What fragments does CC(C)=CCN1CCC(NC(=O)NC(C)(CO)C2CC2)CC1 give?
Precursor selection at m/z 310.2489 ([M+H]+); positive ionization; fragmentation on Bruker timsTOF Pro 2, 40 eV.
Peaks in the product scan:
MZ | INTENSITY | label
:-: | :-: | :-:
84.0818 | 999 | C5H10N+
127.0873 | 303 | C6H11N2O+
152.1442 | 275 | C10H18N+
101.1082 | 231 | C5H13N2+
169.1710 | 104 | C10H21N2+
81.0707 | 72 | C6H9+
195.1499 | 47 | C11H19N2O+
69.0707 | 44 | C5H9+
82.0663 | 35 | C5H8N+
Ion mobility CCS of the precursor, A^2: 180.1
